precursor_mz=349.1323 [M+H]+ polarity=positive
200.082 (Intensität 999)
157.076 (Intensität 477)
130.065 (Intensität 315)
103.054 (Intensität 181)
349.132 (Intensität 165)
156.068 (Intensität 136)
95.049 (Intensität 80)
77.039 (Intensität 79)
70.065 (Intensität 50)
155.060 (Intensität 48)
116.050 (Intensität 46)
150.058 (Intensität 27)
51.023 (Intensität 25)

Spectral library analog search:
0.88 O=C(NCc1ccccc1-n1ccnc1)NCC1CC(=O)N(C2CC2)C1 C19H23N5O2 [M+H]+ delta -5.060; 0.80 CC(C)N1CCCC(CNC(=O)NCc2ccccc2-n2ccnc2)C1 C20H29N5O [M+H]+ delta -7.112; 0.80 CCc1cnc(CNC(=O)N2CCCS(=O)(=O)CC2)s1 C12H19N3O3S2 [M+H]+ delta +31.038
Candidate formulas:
C16H20N4O3S (-1.7 ppm), C15H24O7S (+2.2 ppm), C16H17F5N2O (-3.1 ppm), C8H19ClF2N8O3 (+3.9 ppm), C9H26ClN6O2PS (-4.0 ppm); 41 CHNOPSFCl formulas within 5 ppm
What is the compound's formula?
C16H20N4O3S
Can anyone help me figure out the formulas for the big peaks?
200.082 C11H10N3O+; 157.076 C10H9N2+; 155.060 C10H7N2+; 116.050 C8H6N+; 95.049 C6H7O+; 77.039 C6H5+; 70.065 C4H8N+
Structural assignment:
CN(C(=O)NCc1ccccc1-n1ccnc1)C1CCS(=O)(=O)C1
MS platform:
Orbitrap ID-X, MSn scans merged into one pseudo-MS2
Collision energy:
stepped or merged NCE 20/40/45/60
